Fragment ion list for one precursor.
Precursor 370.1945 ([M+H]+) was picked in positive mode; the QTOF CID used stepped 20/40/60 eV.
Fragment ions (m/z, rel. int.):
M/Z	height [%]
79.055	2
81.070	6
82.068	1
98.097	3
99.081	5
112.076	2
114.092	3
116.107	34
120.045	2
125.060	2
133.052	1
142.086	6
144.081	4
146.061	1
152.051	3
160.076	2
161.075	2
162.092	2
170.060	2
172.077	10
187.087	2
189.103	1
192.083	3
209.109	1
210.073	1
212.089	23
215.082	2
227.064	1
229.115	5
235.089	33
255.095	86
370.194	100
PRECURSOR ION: C18H26F2N3O3+
FORMULA: C18H25F2N3O3
RDBE: 7
GROUPS: alcohol, aniline nitrogen, urea, benzene ring, pyrrolidine
NAME: N-{1-[2-(difluoromethoxy)phenyl]pyrrolidin-3-yl}-2-(hydroxymethyl)-3-methylpyrrolidine-1-carboxamide
SMILES: CC1CCN(C(=O)NC2CCN(c3ccccc3OC(F)F)C2)C1CO
